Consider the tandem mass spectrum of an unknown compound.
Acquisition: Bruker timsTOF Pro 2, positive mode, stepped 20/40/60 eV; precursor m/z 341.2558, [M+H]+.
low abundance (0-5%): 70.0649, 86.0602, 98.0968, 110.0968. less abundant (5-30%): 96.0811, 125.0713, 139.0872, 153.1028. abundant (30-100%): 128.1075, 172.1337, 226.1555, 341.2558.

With [M+H]+ as the ion type, we get M = 341.2558 - 1.0073 = 340.2485.
Neutral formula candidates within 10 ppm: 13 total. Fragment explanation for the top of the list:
C17H32N4O3 +3.2 ppm, 98%
C11H33N8O2P +6.2 ppm, 48%
C10H29FN10O2 +7.7 ppm, 66%
C22H32N2O -8.6 ppm, 58%
We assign C17H32N4O3, which fits the MS/MS peaks best (+3.2 ppm; RDBE = 4).
Going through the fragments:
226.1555 C11H20N3O2+, loss of C6H13NO
172.1337 C9H18NO2+, loss of C8H15N3O
153.1028 C8H13N2O+, loss of C9H20N2O2
139.0872 C7H11N2O+, loss of C10H22N2O2
128.1075 C7H14NO+, loss of C10H19N3O2
These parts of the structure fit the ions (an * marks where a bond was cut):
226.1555 *CC(O)CN1CCC(N2CCNC2=O)CC1
172.1337 *CC(O)CN1CC(C)OC(C)C1
153.1028 *CCC(CC*)N1CCNC1=O
128.1075 *CN1CC(C)OC(C)C1
The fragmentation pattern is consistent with CC1CN(CC(O)CN2CCC(N3CCNC3=O)CC2)CC(C)O1, formula C17H32N4O3.
